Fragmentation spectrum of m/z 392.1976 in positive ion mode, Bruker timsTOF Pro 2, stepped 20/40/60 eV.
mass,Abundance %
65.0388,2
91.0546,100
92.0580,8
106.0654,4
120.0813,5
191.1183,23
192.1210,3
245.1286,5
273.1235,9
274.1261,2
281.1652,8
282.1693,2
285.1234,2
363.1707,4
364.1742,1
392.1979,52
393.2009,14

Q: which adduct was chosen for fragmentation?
[M+H]+
Q: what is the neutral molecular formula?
C23H25N3O3
Translate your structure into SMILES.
Cc1cc(NC(=O)C2CC(=O)N(Cc3ccccc3)C2)ccc1N1CCCC1=O
